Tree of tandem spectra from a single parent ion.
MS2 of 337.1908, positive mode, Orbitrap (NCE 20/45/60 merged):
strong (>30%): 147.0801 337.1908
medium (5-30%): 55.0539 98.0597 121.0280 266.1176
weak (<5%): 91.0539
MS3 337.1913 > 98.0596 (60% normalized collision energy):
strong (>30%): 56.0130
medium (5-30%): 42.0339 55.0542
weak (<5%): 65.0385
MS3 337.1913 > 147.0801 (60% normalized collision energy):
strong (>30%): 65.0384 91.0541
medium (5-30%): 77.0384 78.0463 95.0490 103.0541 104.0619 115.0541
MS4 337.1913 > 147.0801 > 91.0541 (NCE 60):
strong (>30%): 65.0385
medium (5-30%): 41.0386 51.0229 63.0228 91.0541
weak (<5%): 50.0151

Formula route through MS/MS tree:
C21H25N2O2+ -(C16H17NO)-> C5H8NO+
C21H25N2O2+ -(C11H14N2O)-> C10H11O+ -(C3H4O)-> C7H7+
Selected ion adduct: [M+H]+
Based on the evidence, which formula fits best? C21H24N2O2
Output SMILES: CC(C)c1ccc(C(=O)Nc2ccc(C(=O)N3CCCC3)cc2)cc1
